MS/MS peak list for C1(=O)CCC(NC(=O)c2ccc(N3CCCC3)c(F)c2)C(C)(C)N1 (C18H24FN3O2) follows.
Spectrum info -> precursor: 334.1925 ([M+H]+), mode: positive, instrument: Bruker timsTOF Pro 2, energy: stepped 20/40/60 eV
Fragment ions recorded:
# big peaks [above 30% of base peak]
192.0835
# mid-size peaks [5-30%]
122.0408	164.0878
Collision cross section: 186.1
